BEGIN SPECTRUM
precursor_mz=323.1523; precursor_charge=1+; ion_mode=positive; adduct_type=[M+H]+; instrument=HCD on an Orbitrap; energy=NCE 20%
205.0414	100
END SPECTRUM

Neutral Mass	322.1448
Candidate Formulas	C14H26O6S (0.0 ppm), C17H23ClN2O2 (+0.7 ppm), C9H21F3N4O5 (-4.3 ppm); 19 CHNOPSFCl formulas within 5 ppm
Formula	C17H23ClN2O2
Precursor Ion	C17H24ClN2O2+
Fragments	205.0414 C12H10ClO+
Smiles	Cc1c(Cl)cccc1-c1ccc(CNCCNCC(C)O)o1
Name	1-{[2-({[5-(3-chloro-2-methylphenyl)furan-2-yl]methyl}amino)ethyl]amino}propan-2-ol
